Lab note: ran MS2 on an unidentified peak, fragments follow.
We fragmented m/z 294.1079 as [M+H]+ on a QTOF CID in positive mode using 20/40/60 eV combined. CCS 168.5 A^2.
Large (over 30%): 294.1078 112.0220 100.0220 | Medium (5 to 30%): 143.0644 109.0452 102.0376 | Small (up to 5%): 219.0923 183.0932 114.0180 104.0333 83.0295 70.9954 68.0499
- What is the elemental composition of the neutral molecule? C14H16FN3OS
- Structure, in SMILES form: Cc1ncc(CN(C)C(=O)NCc2ccccc2F)s1
